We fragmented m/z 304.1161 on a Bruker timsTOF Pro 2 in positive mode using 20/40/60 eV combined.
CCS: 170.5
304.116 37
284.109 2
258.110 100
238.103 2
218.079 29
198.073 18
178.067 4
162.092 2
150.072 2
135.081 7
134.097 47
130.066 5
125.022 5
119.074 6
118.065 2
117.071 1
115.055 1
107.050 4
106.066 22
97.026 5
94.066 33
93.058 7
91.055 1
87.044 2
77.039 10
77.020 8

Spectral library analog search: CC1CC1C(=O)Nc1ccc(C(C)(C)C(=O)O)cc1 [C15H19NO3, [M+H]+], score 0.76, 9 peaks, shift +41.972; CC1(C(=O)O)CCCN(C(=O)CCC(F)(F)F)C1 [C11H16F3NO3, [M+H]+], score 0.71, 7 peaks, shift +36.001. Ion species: [M+H]+. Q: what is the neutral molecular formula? C14H16F3NO3. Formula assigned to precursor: C14H17F3NO3+. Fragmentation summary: 258.110 C13H15F3NO+, 218.079 C10H11F3NO+, 198.073 C10H10F2NO+, 94.066 C6H8N+, 77.039 C6H5+. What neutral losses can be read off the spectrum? CH2O2 (formic acid (or H2O + CO)) to 258.110. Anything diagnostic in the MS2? 77.039 = phenyl. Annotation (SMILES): N(C(=O)CCC(F)(F)F)c1ccc(C(C)(C)C(=O)O)cc1. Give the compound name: 2-methyl-2-[4-(4,4,4-trifluorobutanamido)phenyl]propanoic acid.
